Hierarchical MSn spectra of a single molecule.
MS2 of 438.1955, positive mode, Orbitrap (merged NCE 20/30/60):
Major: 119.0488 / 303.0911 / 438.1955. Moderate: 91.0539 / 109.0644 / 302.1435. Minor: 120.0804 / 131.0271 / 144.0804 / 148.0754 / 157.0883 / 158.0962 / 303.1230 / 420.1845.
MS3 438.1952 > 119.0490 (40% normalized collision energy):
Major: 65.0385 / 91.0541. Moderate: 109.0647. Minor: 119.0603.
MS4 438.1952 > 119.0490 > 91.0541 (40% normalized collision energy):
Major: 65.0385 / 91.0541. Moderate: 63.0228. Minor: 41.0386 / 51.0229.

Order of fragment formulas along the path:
C23H28N5O2S+ -(C15H21N5OS)-> C8H7O+ -(CO)-> C7H7+
{"adduct": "[M+H]+", "formula": "C23H27N5O2S", "smiles": "c1ccc(C)c(NC(=O)CSc2nnc(CNC(=O)c3cccc(C)c3)n2C)c1CC"}
